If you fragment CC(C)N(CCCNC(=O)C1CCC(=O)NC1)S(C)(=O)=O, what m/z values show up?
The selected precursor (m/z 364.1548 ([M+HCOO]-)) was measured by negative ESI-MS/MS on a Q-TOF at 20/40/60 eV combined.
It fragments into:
318.1501 [100] 240.1726 [62] 136.0443 [23] 211.1445 [7] 121.0200 [5] 276.1019 [5] 169.1344 [4] 78.9854 [4] 364.1553 [4] 105.9966 [3]
